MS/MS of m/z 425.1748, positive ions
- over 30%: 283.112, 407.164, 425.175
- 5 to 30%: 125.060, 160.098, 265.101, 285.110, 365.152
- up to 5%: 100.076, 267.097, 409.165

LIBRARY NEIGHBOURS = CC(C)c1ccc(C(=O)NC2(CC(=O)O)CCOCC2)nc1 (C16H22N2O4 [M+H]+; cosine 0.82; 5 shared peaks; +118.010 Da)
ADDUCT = [M+H]+
NEUTRAL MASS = 424.1668
FORMULA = C20H28N2O6S
FRAGMENTS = 407.164 C20H27N2O5S+, 283.112 C13H19N2O3S+, 265.101 C13H17N2O2S+, 160.098 C7H14NO3+, 125.060 C7H9O2+
RDBE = 8
GROUPS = carboxylic acid, amide, sulfonamide, benzene ring, piperidine
SMILES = c1cc(S(=O)(=O)N2CCCCC2)ccc1CC(=O)NC1(CC(=O)O)CCOCC1
INSTRUMENT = Bruker timsTOF Pro 2
COLLISION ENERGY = 20 eV
CCS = 194.8
